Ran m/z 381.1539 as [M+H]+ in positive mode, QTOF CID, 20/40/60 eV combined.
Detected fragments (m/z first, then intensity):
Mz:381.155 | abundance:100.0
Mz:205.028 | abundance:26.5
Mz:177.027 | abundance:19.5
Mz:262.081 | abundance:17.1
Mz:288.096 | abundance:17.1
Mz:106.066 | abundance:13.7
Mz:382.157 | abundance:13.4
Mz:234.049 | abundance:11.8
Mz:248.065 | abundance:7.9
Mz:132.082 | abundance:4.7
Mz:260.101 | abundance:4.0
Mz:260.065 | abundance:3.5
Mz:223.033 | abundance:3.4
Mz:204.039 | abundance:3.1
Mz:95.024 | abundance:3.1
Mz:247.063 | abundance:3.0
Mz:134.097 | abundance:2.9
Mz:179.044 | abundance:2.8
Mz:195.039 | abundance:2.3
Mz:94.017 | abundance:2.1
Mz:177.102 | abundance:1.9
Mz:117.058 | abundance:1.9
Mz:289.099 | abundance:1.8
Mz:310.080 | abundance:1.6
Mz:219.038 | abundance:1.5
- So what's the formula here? C18H19F3N4O2
- Predicted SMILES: O=C(c1ccc(OCC(F)(F)F)nn1)N1CCCN(c2ccccc2)CC1
- Assigned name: 1-phenyl-4-[6-(2,2,2-trifluoroethoxy)pyridazine-3-carbonyl]-1,4-diazepane
